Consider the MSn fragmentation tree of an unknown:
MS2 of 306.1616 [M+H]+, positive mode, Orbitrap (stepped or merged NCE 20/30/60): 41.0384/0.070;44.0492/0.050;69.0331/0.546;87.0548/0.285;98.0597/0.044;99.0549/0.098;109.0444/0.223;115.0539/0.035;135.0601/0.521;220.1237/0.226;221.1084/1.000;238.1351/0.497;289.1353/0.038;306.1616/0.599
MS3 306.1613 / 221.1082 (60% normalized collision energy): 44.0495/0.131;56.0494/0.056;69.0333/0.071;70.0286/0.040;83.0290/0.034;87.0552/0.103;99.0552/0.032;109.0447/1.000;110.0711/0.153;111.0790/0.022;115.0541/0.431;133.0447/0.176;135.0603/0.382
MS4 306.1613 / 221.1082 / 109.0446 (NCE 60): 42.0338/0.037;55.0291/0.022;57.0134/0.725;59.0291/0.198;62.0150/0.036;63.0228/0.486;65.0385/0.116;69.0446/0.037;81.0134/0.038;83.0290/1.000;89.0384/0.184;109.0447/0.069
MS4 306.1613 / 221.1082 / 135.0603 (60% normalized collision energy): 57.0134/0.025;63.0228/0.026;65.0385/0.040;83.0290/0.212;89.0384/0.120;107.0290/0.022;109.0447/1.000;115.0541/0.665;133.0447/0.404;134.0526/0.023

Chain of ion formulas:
C16H21FN3O2+, minus C4H7NO gives C12H14FN2O+, minus C5H8N2O gives C7H6F+
C16H21FN3O2+, minus C4H7NO gives C12H14FN2O+, minus C3H6N2O gives C9H8F+
Q: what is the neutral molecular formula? C16H20FN3O2
Write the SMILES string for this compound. C1(C(=O)NCC(Cc2cccc(F)c2)N2CCNC2=O)CC1
